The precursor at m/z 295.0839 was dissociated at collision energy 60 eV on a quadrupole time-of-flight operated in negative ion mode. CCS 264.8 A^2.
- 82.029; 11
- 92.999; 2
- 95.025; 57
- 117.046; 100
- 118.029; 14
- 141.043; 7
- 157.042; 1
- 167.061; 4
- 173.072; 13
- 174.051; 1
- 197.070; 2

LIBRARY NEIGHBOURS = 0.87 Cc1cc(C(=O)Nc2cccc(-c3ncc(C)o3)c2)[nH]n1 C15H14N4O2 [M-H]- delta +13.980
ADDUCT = [M-H]-
FORMULA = C15H12N4O3
GROUPS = amide; benzene ring
SMILES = Cc1cnc(-c2cccc(NC(=O)c3ccc(=O)[nH]n3)c2)o1
